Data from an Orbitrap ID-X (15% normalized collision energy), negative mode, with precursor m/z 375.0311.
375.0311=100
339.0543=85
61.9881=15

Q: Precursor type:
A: [M+Cl]-
Q: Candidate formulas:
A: C14H11F3N4OS (+3.3 ppm), C12H8N10OS (+4.0 ppm), C17H18Cl2O3 (-4.7 ppm); 56 CHNOPSFCl formulas within 5 ppm
Q: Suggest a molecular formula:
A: C14H11F3N4OS
Q: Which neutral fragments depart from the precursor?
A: ClH (hydrogen chloride) to 339.0543
Q: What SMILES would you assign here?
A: O=C(Cc1ccsc1)NCc1nnc2cc(C(F)(F)F)ccn12
